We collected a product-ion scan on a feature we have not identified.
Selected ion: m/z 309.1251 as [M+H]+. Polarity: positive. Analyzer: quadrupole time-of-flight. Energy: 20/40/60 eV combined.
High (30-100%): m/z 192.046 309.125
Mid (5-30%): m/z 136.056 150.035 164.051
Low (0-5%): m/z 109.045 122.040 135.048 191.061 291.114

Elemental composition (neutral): C15H17FN2O4. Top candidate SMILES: O=C1CCc2cc(C(=O)NC3(CO)CCOC3)c(F)cc2N1. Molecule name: 7-fluoro-N-[3-(hydroxymethyl)oxolan-3-yl]-2-oxo-1,2,3,4-tetrahydroquinoline-6-carboxamide.
